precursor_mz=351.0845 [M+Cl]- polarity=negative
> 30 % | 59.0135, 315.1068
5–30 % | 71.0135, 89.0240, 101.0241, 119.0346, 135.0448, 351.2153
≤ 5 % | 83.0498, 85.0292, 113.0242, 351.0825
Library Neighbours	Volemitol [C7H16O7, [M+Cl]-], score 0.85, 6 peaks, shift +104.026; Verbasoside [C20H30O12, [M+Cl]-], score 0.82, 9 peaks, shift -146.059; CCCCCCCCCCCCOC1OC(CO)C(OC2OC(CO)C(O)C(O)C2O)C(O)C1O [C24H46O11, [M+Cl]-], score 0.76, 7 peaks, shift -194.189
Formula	C14H20O8
Precursor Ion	C14H20ClO8-
Neutral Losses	ClH (hydrogen chloride) to 315.1068
Diagnostic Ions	113.0242 = hexuronic-acid or hexose ring fragment; 59.0135 = acetate or sugar cross-ring ion
Class	Carbohydrates and carbohydrate conjugates
Name	dopaol beta-D-glucoside
Smiles	OCC1OC(OCCc2ccc(O)c(O)c2)C(O)C(O)C1O
Reported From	Sargentodoxa cuneata, Marchantia polymorpha, among others
Instrument	Orbitrap ID-X
Collision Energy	stepped or merged NCE 20/30/60
